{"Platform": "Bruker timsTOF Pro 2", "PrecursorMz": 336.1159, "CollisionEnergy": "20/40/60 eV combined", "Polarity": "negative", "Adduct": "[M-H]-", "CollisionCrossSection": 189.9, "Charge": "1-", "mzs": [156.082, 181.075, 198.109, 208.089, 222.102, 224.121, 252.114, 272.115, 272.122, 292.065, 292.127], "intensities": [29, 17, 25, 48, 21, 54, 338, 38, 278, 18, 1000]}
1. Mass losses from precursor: CO2 (carbon dioxide) to 292.127
2. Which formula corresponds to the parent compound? C16H17F2N3O3
3. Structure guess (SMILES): N(C(=O)c1cnn(C)c1C(F)F)c1ccc(C(C)(C)C(=O)O)cc1
